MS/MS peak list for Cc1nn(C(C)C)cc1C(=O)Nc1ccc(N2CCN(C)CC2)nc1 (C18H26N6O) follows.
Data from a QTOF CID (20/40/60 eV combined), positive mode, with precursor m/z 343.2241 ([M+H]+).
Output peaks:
strong (>30%): 109.040 136.087 162.067 244.120 286.166 343.224
medium (5-30%): 151.087
